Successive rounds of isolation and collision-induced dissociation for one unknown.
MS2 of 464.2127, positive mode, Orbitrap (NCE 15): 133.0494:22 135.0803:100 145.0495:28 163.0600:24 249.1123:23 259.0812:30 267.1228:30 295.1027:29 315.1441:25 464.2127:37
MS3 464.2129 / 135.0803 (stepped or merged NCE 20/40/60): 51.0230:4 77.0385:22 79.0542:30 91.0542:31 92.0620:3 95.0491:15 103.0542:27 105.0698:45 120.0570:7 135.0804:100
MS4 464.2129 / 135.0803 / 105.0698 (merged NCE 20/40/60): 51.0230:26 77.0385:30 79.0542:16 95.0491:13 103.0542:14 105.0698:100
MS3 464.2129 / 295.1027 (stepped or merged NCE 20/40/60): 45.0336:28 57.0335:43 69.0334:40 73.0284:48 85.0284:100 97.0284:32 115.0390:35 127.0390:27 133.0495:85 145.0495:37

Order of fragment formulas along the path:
C20H34NO11+, minus C11H23NO10 gives C9H11O+, minus CH2O gives C8H9+
C20H34NO11+, minus C9H15NO2 gives C11H19O9+
Adduct	[M+NH4]+
Formula	C20H30O11
Class	Carbohydrates and carbohydrate conjugates
Np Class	Shikimates and Phenylpropanoids; Phenylethanoids (C6-C2); Phenylethanoids
Smiles	c1cc(OC)ccc1CCOC1OC(COC2OCC(O)C(O)C2O)C(O)C(O)C1O
Main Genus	Rhodiola
